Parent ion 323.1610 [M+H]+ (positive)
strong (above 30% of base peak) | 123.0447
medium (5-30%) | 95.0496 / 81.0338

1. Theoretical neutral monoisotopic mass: 322.1529
2. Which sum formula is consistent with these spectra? C16H22N2O5
3. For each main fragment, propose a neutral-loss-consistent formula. 123.0447 C7H7O2+, 95.0496 C6H7O+, 81.0338 C5H5O+
4. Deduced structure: Cc1cc(C(=O)N2CCN(C3(C(=O)O)CCOC3)CC2)c(C)o1
5. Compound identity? 3-[4-(2,5-dimethylfuran-3-carbonyl)piperazin-1-yl]oxolane-3-carboxylic acid
6. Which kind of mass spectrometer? Bruker timsTOF Pro 2
7. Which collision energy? 60 eV
8. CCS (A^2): 177.9
